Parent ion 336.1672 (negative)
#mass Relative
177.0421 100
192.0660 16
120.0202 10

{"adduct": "[M-H]-", "formula": "C15H23N5O4", "fragments": "177.0421 C7H5N4O2-", "smiles": "COCC1CC(OC)CN1Cc1nc2c(=O)n(C)c(=O)n(C)c2[nH]1", "instrument": "Bruker timsTOF Pro 2", "collision_energy": "60 eV", "ccs": "181.8"}
